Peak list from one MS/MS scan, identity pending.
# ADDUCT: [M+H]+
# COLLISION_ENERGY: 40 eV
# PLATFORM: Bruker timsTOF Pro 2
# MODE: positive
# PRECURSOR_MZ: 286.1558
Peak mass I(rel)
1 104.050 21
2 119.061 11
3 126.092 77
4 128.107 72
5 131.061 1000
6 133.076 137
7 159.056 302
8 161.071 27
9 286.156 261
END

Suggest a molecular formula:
C16H19N3O2
Which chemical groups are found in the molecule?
amide; pyridine; morpholine
Structure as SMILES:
O=C(Cc1c[nH]c2ncccc12)N1CCOC2CCCC21
Best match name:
1-[(4aR,7aS)-octahydrocyclopenta[b][1,4]oxazin-4-yl]-2-{1H-pyrrolo[2,3-b]pyridin-3-yl}ethan-1-one
